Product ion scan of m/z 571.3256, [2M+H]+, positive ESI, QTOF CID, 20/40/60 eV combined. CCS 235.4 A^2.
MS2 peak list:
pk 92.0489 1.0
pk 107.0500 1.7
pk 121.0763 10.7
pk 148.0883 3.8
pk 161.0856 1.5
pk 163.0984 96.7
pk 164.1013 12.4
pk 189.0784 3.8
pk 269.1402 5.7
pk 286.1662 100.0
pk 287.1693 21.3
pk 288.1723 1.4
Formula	C15H19N5O
Rdbe	9
Smiles	CN(C)c1ccc(-c2noc(C3CC(N)C4CC34)n2)nc1
